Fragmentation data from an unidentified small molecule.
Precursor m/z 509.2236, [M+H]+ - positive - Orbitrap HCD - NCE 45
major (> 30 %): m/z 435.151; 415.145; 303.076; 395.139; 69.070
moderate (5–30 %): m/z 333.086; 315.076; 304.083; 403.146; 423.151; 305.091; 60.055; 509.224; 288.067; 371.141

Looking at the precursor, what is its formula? C24H32ClF2N6O2+
Deduce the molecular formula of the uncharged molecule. C24H31ClF2N6O2
double_bond_equivalents: 11
Deduced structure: c1cc2c(cc1Nc1nc(N3CC(C)C(F)(F)C(C)C3)ncc1Cl)n(CCC(C)(C)O)c(=O)n2C
